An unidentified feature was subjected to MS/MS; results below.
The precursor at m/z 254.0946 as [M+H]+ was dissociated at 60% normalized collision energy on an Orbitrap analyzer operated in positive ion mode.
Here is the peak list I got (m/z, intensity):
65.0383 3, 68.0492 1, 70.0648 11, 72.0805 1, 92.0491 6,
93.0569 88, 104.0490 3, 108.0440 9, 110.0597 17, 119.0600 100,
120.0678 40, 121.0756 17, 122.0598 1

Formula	C11H15N3O2S
Smiles	O=S(=O)(N1CCCC1)N1CCc2cccnc21
